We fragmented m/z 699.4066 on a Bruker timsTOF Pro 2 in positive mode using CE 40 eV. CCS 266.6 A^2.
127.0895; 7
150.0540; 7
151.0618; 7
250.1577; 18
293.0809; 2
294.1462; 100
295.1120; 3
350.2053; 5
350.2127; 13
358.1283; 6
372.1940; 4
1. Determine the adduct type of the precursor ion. [2M+H]+
2. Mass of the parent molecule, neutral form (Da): 349.2002
3. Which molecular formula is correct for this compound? C18H27N3O4
4. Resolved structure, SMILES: CCOc1ccc(C(=O)N2CC(C)C(NC(=O)OC(C)(C)C)C2)cn1
5. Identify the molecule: tert-butyl N-[1-(6-ethoxypyridine-3-carbonyl)-4-methylpyrrolidin-3-yl]carbamate
